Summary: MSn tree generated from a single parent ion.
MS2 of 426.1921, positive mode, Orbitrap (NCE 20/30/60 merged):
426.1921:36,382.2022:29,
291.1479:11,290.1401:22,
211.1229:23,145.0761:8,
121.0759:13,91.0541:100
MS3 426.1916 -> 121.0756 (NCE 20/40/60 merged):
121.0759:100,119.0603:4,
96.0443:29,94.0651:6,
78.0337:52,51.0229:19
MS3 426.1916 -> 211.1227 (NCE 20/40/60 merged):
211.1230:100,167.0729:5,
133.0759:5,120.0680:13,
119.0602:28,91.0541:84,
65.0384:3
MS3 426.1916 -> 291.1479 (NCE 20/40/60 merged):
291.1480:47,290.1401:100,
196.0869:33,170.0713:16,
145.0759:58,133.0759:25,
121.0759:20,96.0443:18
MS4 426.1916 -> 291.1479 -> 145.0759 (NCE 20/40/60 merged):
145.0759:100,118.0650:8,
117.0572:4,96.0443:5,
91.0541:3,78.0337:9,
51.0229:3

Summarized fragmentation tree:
C25H24N5O2+ -(C18H15N3O2)-> C7H9N2+
Ion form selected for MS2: [M+H]+. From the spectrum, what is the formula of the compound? C25H23N5O2. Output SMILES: O=C(OCc1ccccc1)c1nc2ccccc2nc1N1CCN(c2ccccn2)CC1. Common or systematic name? BENZYL 3-[4-(PYRIDIN-2-YL)PIPERAZIN-1-YL]QUINOXALINE-2-CARBOXYLATE.
